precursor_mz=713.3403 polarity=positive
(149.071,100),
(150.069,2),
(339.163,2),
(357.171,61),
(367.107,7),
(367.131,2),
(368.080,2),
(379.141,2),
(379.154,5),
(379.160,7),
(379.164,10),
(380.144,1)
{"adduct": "[2M+H]+", "formula": "C19H21FN4O2", "fragments": "149.071 C8H9N2O+", "groups": "amide; lactam; benzene ring; pyridine; aryl fluoride", "name": "6-(dimethylamino)-N-{1-[(4-fluorophenyl)methyl]-2-oxopyrrolidin-3-yl}pyridine-3-carboxamide", "smiles": "CN(C)c1ccc(C(=O)NC2CCN(Cc3ccc(F)cc3)C2=O)cn1", "instrument": "Bruker timsTOF Pro 2", "collision_energy": "40 eV", "ccs": "257.0"}
